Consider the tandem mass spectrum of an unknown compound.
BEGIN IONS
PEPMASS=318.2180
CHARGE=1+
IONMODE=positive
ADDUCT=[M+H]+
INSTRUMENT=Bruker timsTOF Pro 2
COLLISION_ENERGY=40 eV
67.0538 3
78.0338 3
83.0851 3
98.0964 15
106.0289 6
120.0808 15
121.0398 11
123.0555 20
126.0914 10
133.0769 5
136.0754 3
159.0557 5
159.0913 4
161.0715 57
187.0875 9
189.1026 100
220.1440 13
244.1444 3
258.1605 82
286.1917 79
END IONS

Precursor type [M+H]+; M(neutral) = 318.2180 - 1.0073 = 317.2107 Da.
There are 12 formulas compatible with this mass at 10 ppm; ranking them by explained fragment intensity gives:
C18H27N3O2 +1.2 ppm, 100%
C13H28ClN7 +3.9 ppm, 70%
C8H25F2N9O2 +2.5 ppm, 60%
Unlike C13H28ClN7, C18H27N3O2 can explain m/z 286.1917, namely as C17H24N3O+.
We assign C18H27N3O2, which fits the MS/MS peaks best (+1.2 ppm; RDBE = 7).
Peak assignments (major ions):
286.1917 C17H24N3O+, loss of methanol (CH4O)
258.1605 C15H20N3O+, loss of C3H8O
220.1440 C12H18N3O+, loss of C6H10O
189.1026 C11H13N2O+, loss of C7H15NO
161.0715 C9H9N2O+, loss of C9H19NO
123.0555 C6H7N2O+, loss of C12H21NO
98.0964 C6H12N+, loss of C12H16N2O2
All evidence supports C18H27N3O2 with the connectivity COC1(CNc2ccc(C(=O)N3CCC(C)CC3)cn2)CCC1.
